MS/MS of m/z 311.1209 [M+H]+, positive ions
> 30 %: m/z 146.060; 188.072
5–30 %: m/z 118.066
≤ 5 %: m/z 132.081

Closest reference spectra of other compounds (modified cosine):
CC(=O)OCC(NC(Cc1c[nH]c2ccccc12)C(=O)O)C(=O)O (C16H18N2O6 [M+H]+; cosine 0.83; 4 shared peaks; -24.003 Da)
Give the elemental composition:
C15H16F2N2O3
Deduced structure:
CC(=O)N1CCc2cc(C(=O)N3CC(OC(F)F)C3)ccc21
Instrument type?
Bruker timsTOF Pro 2
CE:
40 eV
CCS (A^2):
171.4
